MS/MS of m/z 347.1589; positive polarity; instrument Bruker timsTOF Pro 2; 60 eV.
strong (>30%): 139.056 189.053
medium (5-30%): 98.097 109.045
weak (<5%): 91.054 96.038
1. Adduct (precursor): [M+H]+
2. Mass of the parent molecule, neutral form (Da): 346.1504
3. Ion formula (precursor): C16H22F3N2O3+
4. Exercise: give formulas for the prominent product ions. 189.053 C9H8F3O+, 98.097 C6H12N+
5. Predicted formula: C16H21F3N2O3
6. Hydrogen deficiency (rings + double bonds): 6
7. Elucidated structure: COc1ccc(C(NC(=O)N2CCC(C(C)O)C2)C(F)(F)F)cc1
